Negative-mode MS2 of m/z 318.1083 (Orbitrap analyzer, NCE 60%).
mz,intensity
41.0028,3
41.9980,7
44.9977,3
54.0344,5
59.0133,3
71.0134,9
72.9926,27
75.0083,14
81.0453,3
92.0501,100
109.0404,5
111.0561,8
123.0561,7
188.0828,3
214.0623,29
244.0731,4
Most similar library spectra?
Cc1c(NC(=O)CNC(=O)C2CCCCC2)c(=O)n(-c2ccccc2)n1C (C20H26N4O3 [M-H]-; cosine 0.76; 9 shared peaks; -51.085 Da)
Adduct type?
[M-H]-
What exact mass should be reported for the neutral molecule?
319.1168
Composition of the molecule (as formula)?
C15H17N3O5
Determine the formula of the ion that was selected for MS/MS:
C15H16N3O5-
Annotate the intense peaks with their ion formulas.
244.0731 C12H10N3O3-, 214.0623 C11H8N3O2-, 111.0561 C5H7N2O-, 109.0404 C5H5N2O-, 75.0083 C2H3O3-, 72.9926 C2HO3-, 71.0134 C3H3O2-, 41.9980 CNO-
Which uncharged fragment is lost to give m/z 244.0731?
C3H6O2
Report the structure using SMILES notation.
Cc1c(NC(=O)COCC(=O)O)c(=O)n(-c2ccccc2)n1C
